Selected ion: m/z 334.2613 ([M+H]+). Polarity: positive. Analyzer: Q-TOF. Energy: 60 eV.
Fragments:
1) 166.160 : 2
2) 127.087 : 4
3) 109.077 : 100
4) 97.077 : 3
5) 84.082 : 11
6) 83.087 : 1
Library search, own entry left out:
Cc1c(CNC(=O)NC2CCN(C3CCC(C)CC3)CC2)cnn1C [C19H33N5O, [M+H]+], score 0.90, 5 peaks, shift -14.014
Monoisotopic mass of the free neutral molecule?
333.2529
What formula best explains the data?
C18H31N5O
Formula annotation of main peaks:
127.087 C6H11N2O+, 109.077 C6H9N2+, 84.082 C5H10N+
Degree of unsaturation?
6
Candidate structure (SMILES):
Cc1c(CNC(=O)NCC2CCCN2C2CCCCC2)cnn1C
Annotated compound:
1-[(1-cyclohexylpyrrolidin-2-yl)methyl]-3-[(1,5-dimethyl-1H-pyrazol-4-yl)methyl]urea
